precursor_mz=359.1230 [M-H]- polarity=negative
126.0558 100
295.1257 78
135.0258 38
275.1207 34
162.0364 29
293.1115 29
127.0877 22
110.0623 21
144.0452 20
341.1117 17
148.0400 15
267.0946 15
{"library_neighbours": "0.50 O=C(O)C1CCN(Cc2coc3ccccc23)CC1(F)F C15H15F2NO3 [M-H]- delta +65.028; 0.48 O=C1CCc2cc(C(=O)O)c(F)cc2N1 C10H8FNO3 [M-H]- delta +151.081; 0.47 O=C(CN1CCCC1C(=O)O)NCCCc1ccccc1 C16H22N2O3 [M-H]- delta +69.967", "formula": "C16H19F3N2O4", "precursor_ion": "C16H18F3N2O4-", "fragments": "295.1257 C15H17F2N2O2-, 293.1115 C12H16F3N2O3-, 162.0364 C9H5FNO-, 127.0877 C6H11N2O-, 126.0558 C6H8NO2-", "name": "1-[({[3-(2,2,2-trifluoroethoxy)phenyl]methyl}carbamoyl)methyl]pyrrolidine-2-carboxylic acid", "smiles": "O=C(CN1CCCC1C(=O)O)NCc1cccc(OCC(F)(F)F)c1", "instrument": "Bruker timsTOF Pro 2", "collision_energy": "40 eV", "ccs": "178.1"}
